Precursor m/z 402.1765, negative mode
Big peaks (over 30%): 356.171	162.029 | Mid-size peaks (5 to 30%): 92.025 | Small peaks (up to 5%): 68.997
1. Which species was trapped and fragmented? [M+HCOO]-
2. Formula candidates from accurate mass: C13H32ClN5S2 (-1.3 ppm), C16H22F3N5O (+1.8 ppm), C16H30F3NS2 (+3.1 ppm), C15H27ClF3N3O (-3.3 ppm); 46 CHNOPSFCl formulas within 10 ppm
3. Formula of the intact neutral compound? C16H22F3N5O
4. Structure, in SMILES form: O=C(NCCNc1nccc(C(F)(F)F)n1)C1CC1C1CCNCC1
5. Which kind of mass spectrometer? Bruker timsTOF Pro 2
6. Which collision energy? stepped 20/40/60 eV
7. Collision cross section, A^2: 195.5
